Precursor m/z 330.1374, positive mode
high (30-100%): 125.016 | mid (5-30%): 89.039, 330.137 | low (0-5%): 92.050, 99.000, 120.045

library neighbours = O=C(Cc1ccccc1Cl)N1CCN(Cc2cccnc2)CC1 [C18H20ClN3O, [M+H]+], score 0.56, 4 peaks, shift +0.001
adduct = [M+H]+
formula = C18H20ClN3O
precursor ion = C18H21ClN3O+
fragments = 125.016 C7H6Cl+; 89.039 C7H5+
rdbe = 10
groups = amide; tertiary amine; benzene ring; pyridine; piperazine; aryl chloride
smiles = c1cc(Cl)ccc1CN1CCN(C(=O)c2ccncc2C)CC1
instrument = Bruker timsTOF Pro 2
collision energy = 20/40/60 eV combined
ccs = 186.4
